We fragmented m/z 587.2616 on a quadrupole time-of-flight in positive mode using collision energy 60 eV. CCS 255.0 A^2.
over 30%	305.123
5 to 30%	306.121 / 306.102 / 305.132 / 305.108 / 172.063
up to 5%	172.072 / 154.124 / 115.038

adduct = [2M+Na]+
formula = C17H18N2O2
groups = amide; benzene ring; pyridine
name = 2-(2,3-dihydro-1H-inden-5-yloxy)-N-[(pyridin-2-yl)methyl]acetamide
smiles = O(CC(=O)NCc1ccccn1)c1ccc2c(c1)CCC2
